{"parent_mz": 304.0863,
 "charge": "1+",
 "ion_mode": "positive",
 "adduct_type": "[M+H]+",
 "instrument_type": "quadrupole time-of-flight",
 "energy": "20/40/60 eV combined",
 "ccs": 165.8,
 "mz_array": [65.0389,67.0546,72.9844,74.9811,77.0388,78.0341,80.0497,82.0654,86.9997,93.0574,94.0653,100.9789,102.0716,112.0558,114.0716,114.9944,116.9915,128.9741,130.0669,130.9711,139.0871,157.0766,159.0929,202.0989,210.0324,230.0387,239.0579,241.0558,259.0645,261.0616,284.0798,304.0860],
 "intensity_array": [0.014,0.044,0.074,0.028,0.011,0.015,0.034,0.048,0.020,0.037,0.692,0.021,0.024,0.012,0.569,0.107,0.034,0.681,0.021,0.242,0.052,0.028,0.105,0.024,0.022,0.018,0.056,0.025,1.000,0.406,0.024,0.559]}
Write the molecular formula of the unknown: C12H15ClFN3O3. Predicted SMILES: NC(=O)CN1CC(F)CC1CNC(=O)c1ccc(Cl)o1. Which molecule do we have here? N-{[(2S,4S)-1-(carbamoylmethyl)-4-fluoropyrrolidin-2-yl]methyl}-5-chlorofuran-2-carboxamide.
